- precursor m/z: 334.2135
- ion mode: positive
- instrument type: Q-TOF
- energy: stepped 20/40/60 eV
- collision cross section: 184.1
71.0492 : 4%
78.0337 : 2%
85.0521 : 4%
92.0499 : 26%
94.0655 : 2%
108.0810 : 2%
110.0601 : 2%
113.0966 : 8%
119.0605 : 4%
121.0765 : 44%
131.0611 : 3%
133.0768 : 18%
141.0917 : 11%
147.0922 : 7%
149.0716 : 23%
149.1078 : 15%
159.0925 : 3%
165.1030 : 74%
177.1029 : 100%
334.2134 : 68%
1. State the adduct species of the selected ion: [M+H]+
2. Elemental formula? C18H27N3O3
3. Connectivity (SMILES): O1CCN(c2ncccc2CNC(=O)C2CCCOC2CC)CC1
